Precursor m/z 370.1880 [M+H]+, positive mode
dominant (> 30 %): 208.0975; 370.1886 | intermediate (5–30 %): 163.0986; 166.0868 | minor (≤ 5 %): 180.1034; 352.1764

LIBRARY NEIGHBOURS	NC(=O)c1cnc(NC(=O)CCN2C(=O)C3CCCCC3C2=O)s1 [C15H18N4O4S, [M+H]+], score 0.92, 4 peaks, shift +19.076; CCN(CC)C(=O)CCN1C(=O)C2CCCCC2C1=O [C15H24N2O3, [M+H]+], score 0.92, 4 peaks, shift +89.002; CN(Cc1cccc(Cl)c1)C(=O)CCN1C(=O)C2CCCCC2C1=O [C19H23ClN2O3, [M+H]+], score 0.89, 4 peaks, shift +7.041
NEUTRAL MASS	369.1801
FORMULA	C19H23N5O3
RDBE	11
SMILES	Cc1nn(C)c2ncc(NC(=O)CCN3C(=O)C4CCCCC4C3=O)cc12
INSTRUMENT	Bruker timsTOF Pro 2
COLLISION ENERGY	20 eV
CCS	192.8
